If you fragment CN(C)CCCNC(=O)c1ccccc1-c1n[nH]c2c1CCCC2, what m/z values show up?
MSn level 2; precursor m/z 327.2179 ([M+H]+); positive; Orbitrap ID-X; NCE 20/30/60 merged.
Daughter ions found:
data <- data.frame(mass = c(225.1020, 327.2175, 207.0915, 103.1227, 282.1600, 86.0962, 58.0650, 224.1183),
  intensity = c(999, 779, 450, 412, 361, 198, 124, 105))
